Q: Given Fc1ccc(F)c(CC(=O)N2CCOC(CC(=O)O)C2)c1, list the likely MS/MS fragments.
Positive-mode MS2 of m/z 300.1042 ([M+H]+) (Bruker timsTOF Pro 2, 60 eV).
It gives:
{"ms2": [[77.0397, 2], [85.0292, 2], [86.0608, 17], [101.0203, 13], [107.0296, 9], [127.0361, 100]]}
CCS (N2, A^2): 161.8
